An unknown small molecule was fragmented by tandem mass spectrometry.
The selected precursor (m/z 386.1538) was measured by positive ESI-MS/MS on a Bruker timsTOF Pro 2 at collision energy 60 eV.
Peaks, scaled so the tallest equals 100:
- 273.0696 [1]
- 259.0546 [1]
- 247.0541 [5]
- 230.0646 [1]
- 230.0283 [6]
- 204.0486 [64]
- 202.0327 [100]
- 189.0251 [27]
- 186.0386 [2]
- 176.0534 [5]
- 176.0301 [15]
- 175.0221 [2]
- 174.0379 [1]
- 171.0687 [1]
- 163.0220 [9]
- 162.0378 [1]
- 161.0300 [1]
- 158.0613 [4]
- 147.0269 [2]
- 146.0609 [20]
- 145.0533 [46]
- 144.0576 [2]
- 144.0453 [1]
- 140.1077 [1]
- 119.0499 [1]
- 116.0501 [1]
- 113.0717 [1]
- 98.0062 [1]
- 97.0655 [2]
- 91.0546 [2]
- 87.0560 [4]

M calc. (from [M+H]+): 386.1538 - 1.0073 = 385.1465 Da
Tolerance 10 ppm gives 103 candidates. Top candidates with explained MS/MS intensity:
C13H23N9OS2 -0.5 ppm, 100%
C20H23N3O3S +1.3 ppm, 100%
C12H19N9O6 +1.8 ppm, 100%
C15H24ClN7OS +3.5 ppm, 100%
Although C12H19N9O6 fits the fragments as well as C20H23N3O3S does, the formula is C20H23N3O3S (+1.3 ppm, RDBE 11).
Interpreting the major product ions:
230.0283 C12H8NO2S+, loss of C8H16N2O
204.0486 C11H10NOS+, loss of C9H14N2O2
202.0327 C11H8NOS+, loss of C9H16N2O2
189.0251 C10H7NOS+, loss of C10H17N2O2
176.0534 C10H10NS+, loss of C10H14N2O3
176.0301 C8H6N3S+, loss of C12H18O3
87.0560 C3H7N2O+, loss of C17H17NO2S
The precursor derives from 4-[2-(2,3-dihydro-1-benzofuran-5-yl)-1,3-thiazole-5-carbonyl]-3-methyl-3-propylpiperazin-2-one (C20H23N3O3S), SMILES CCCC1(C)C(=O)NCCN1C(=O)c1cnc(-c2ccc3c(c2)CCO3)s1.
